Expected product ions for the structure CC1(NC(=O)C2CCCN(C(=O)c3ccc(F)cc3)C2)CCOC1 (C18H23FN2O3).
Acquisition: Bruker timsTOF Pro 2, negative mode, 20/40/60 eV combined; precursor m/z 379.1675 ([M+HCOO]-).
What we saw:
# s, over 30%
333.1628 [C18H22FN2O3-]
# m, 5 to 30%
182.1191 [C10H16NO2-], 206.0971
# w, up to 5%
138.0355, 95.0306 [C6H4F-]
Ion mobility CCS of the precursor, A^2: 188.1
